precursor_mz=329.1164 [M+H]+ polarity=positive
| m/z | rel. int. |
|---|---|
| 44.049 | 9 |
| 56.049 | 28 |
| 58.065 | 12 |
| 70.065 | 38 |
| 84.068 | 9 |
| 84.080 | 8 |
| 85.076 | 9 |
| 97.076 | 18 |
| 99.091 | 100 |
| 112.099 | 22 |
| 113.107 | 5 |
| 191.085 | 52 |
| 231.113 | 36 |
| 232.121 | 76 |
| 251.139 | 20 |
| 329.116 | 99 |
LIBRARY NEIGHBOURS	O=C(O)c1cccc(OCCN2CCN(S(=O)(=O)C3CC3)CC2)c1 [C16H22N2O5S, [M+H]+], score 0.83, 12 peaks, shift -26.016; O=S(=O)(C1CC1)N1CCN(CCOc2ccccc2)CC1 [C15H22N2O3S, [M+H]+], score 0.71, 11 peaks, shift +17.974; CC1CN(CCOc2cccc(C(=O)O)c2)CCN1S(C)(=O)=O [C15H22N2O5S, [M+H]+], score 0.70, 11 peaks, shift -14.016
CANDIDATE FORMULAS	C14H20N2O5S (-0.5 ppm), C14H17F5O3 (-2.0 ppm), C15H22ClN2O2P (-4.9 ppm); 35 CHNOPSFCl formulas within 5 ppm
FORMULA	C14H20N2O5S
GROUPS	carboxylic acid; tertiary amine; sulfonamide; benzene ring; piperazine
SMILES	CS(=O)(=O)N1CCN(CCOc2cccc(C(=O)O)c2)CC1
INSTRUMENT	Orbitrap ID-X
COLLISION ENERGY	NCE 20/30/60 merged
